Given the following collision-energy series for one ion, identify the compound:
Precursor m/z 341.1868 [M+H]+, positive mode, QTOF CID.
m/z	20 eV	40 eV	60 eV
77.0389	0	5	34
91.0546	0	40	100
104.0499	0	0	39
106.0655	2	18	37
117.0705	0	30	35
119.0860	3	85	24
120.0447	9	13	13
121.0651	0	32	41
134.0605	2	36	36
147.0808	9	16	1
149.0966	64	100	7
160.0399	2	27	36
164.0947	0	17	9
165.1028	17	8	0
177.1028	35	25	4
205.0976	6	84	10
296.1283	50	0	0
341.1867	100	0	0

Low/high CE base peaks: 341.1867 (C20H25N2O3+) / 91.0546 (C7H7+).
1. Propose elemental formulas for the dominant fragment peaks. 296.1283 C18H18NO3+, 205.0976 C11H13N2O2+, 177.1028 C10H13N2O+, 165.1028 C9H13N2O+, 164.0947 C9H12N2O+, 160.0399 C9H6NO2+, 149.0966 C10H13O+, 147.0808 C10H11O+
2. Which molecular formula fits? C20H24N2O3
3. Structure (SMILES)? CCNC(=O)c1cccc(NC(=O)COc2cc(C)ccc2CC)c1
